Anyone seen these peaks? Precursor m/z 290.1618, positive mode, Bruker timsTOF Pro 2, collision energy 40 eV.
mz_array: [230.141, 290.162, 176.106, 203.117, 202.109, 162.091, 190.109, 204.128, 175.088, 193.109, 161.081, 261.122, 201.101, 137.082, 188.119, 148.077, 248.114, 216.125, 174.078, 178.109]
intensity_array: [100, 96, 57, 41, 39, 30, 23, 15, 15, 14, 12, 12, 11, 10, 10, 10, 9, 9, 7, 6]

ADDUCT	[M+H]+
NEUTRAL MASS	289.1539
PRECURSOR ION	C14H20N5O2+
FRAGMENTS	261.122 C12H15N5O2+, 248.114 C11H14N5O2+, 230.141 C12H16N5+, 216.125 C11H14N5+, 202.109 C10H12N5+, 190.109 C9H12N5+, 178.109 C8H12N5+, 174.078 C8H8N5+
NEUTRAL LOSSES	C3H6 (propene) to 248.114; C3H6O2 (C3H6O2 (methyl acetate or propionic acid)) to 216.125; C4H8O2 (C4H8O2) to 202.109
FORMULA	C14H19N5O2
RDBE	8
GROUPS	ester; methoxy; aniline nitrogen; pyrrolidine; pyrimidine
SMILES	CCCc1cc(N2CCCC2C(=O)OC)n2ncnc2n1
